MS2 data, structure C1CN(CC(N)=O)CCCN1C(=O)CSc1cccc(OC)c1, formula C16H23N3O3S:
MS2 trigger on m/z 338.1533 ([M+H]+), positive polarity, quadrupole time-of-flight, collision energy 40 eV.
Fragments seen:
strong (>30%): 113.108 [C6H13N2+] 250.090 [C13H16NO2S+] 153.038 [C8H9OS+] 158.130 [C7H16N3O+]
medium (5-30%): 138.014 238.091 [C12H16NO2S+] 109.065 [C7H9O+] 165.037 [C9H9OS+] 101.072 [C4H9N2O+] 107.050 [C7H7O+] 111.068 [C6H9NO+] 99.068 [C5H9NO+]
